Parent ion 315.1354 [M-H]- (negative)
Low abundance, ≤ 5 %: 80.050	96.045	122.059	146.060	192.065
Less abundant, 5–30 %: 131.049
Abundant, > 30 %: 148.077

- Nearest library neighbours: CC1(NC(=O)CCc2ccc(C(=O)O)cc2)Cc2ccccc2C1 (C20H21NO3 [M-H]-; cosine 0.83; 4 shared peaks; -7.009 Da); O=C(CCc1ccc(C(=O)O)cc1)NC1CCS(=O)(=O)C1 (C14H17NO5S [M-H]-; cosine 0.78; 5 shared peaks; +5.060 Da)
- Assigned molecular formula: C17H20N2O4
- Key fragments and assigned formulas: 192.065 C10H10NO3-; 148.077 C9H10NO-; 131.049 C9H7O-; 96.045 C5H6NO-
- Putative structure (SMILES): Cc1noc(C)c1C(C)NC(=O)CCc1ccc(C(=O)O)cc1
- Which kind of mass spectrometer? Bruker timsTOF Pro 2
- Collision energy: 40 eV
- Collision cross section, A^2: 178.5
